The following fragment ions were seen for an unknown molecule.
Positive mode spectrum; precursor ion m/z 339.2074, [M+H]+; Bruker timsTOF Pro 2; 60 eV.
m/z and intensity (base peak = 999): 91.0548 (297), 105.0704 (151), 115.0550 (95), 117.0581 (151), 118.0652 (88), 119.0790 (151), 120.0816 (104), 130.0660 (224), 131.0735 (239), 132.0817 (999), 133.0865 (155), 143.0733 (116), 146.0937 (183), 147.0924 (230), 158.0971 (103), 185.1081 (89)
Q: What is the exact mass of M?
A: 338.1994
Q: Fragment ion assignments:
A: 147.0924 C9H11N2+, 143.0733 C10H9N+, 132.0817 C9H10N+, 131.0735 C9H9N+, 130.0660 C9H8N+, 117.0581 C8H7N+, 105.0704 C8H9+, 91.0548 C7H7+
Q: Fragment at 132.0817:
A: C9H10N+
Q: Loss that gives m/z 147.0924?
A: C12H16O2
Q: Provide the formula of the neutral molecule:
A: C21H26N2O2
Q: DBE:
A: 10
Q: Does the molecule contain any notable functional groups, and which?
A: amide, secondary amine, benzene ring
Q: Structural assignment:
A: c1(OC(C)C(=O)Nc2cccc3c2CNCC3)cccc(C(C)C)c1
Q: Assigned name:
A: 2-[3-(propan-2-yl)phenoxy]-N-(1,2,3,4-tetrahydroisoquinolin-8-yl)propanamide
